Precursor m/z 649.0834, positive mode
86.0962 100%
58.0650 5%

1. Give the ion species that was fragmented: [M+H]+
2. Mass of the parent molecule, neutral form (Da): 648.0736
3. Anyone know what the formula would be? C31H30Br2N4O2
4. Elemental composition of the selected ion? C31H31Br2N4O2+
5. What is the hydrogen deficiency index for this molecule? 18
6. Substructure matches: amide, tertiary amine, benzene ring, pyridine, aryl bromide
7. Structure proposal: CCN(CC)CCC(=O)N1N=C(c2c(-c3ccccc3)c3cc(Br)ccc3[nH]c2=O)CC1c1ccc(Br)cc1
8. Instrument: Orbitrap ID-X
9. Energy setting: merged NCE 20/30/60
